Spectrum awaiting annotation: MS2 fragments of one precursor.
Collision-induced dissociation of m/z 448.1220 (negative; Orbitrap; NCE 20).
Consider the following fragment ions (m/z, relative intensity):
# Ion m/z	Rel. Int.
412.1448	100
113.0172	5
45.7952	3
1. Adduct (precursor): [M+Cl]-
2. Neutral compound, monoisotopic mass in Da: 413.1522
3. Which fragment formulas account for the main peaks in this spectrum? 412.1448 C20H22N5O3S-
4. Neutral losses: ClH (hydrogen chloride) to 412.1448
5. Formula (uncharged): C20H23N5O3S
6. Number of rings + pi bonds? 12
7. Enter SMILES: Cc1csc(NC(=O)CN2CCC3(CC2)NC(=O)N(Cc2ccccc2)C3=O)n1
